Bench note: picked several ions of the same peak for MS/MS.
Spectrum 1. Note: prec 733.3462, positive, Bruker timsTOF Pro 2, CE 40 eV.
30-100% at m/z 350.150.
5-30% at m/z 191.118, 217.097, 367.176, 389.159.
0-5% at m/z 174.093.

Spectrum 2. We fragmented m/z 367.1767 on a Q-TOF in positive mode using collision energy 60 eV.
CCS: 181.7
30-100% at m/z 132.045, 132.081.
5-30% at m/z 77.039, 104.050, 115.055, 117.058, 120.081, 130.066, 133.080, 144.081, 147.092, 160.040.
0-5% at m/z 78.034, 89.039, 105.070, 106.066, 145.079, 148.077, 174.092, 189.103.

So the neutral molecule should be 366.1695 from 733.3462 as [2M+H]+, 366.1694 from 367.1767 as [M+H]+.
{"formula": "C20H22N4O3", "fragments": "from the [M+H]+ precursor, 160.040 C9H6NO2+; 132.081 C9H10N+; 132.045 C8H6NO+; 104.050 C7H6N+; 77.039 C6H5+", "smiles": "CC(=O)Nc1cccc2c1CCN(C(=O)Nc1ccc(C)c(C(N)=O)c1)C2"}
